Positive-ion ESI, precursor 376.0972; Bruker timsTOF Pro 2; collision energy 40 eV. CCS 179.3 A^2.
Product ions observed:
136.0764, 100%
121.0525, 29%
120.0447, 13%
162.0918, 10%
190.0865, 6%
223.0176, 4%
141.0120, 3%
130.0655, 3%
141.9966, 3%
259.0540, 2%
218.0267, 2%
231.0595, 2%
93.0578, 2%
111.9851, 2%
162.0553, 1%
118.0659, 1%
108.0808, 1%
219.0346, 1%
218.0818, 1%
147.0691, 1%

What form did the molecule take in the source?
[M+H]+
What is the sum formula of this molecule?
C17H17N3O5S
Elucidated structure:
COc1ccccc1N1CC(C(=O)NCc2nc(C(=O)O)cs2)CC1=O
